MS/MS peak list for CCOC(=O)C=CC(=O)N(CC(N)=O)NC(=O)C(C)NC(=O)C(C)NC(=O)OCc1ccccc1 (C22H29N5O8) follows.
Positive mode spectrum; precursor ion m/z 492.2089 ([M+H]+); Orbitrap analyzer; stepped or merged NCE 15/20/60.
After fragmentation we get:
475.182 42
303.146 33
277.119 139
206.081 35
199.071 75
135.092 31
134.096 97
127.039 42
99.008 59
91.054 999
65.038 26
44.049 34
